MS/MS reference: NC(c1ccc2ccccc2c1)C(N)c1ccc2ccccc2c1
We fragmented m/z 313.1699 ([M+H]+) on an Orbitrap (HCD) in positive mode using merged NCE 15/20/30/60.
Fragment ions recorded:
major: m/z 296.1433 [C22H18N+]
moderate: m/z 129.0696 [C10H9+]; 141.0697 [C11H9+]; 154.0649 [C11H8N+]; 167.0729 [C12H9N+]; 168.0807 [C12H10N+]; 277.1014; 278.1093 [C22H14+]; 279.1170 [C22H15+]
minor: m/z 128.0618 [C10H8+]; 263.0855; 264.0932
